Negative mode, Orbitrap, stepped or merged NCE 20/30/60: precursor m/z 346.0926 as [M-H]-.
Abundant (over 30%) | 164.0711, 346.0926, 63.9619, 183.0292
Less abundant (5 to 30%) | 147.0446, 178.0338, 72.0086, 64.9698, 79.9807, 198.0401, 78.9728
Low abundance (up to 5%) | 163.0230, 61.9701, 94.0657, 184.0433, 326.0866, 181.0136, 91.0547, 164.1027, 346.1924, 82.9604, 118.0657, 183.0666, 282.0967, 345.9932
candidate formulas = C11H18FN7OS2 (+0.1 ppm), C15H19F2NO4S (-1.2 ppm), C14H17N7S2 (+3.4 ppm), C18H21NO2S2 (-4.3 ppm), C11H22ClNO9 (+4.5 ppm); 41 CHNOPSFCl formulas within 5 ppm
formula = C15H19F2NO4S
groups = carboxylic acid; sulfonamide; benzene ring
smiles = O=C(O)C(Cc1ccccc1)NS(=O)(=O)CC1CCCC1(F)F
